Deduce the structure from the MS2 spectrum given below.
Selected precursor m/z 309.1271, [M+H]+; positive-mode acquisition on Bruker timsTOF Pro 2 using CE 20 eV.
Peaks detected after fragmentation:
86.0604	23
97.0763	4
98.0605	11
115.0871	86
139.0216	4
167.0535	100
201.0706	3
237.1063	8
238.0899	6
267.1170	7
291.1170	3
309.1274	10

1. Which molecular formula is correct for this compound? C15H20N2O3S
2. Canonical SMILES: COc1ccc(SC(C)C(=O)N2CCNC(=O)CC2)cc1
3. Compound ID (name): 1-{2-[(4-methoxyphenyl)sulfanyl]propanoyl}-1,4-diazepan-5-one
